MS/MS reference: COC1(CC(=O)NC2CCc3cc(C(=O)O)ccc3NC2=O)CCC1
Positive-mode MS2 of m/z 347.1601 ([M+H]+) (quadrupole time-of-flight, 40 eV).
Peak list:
mz,intensity,formula
247.071,5,C12H11N2O4+
221.093,7,C11H13N2O3+
219.078,2,C11H11N2O3+
204.067,4,C11H10NO3+
176.072,100,C10H10NO2+
176.035,3,C9H6NO3+
160.076,3,C10H10NO+
158.061,3,C10H8NO+
150.056,14,C8H8NO2+
142.065,3,C10H8N+
132.082,14,C9H10N+
123.064,3,
122.060,5,C7H8NO+
118.066,3,C8H8N+
95.050,5,C6H7O+
85.065,3,C5H9O+
CCS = 188.2
